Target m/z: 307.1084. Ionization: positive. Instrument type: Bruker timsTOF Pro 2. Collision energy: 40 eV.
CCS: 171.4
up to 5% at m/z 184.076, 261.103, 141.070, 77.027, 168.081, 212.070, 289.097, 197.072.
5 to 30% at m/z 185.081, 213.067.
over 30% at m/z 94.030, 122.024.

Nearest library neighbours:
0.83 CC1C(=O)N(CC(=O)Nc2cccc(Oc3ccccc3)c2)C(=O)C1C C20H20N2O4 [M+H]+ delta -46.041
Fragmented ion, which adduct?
[M+H]+
Candidate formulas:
C18H14N2O3 (+2.2 ppm), C12H15N6O2P (+5.6 ppm), C18H14F4 (-6.7 ppm), C13H12F2N6O (-9.6 ppm); 52 CHNOPSFCl formulas within 10 ppm
What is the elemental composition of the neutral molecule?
C18H14N2O3
What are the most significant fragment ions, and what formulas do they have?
213.067 C12H9N2O2+, 122.024 C6H4NO2+, 94.030 C5H4NO+
Fragment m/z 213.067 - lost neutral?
C6H6O
Assigned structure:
O=C(Nc1ccccc1Oc1ccccc1)c1cc[nH]c(=O)c1
